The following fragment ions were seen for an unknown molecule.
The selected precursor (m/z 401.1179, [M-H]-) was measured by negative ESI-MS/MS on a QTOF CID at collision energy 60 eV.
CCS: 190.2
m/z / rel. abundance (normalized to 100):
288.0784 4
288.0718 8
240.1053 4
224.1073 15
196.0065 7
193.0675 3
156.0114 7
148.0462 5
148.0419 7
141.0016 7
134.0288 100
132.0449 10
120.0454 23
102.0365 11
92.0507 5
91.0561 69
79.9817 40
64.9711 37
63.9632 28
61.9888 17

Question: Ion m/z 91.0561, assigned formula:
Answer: C7H7-
Question: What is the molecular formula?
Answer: C20H22N2O5S
Question: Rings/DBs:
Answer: 11
Question: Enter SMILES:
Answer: O=C(O)c1ccc(CCNC(=O)c2cccc(S(=O)(=O)N3CCCC3)c2)cc1
Question: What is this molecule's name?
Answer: 4-(2-{[3-(pyrrolidine-1-sulfonyl)phenyl]formamido}ethyl)benzoic acid
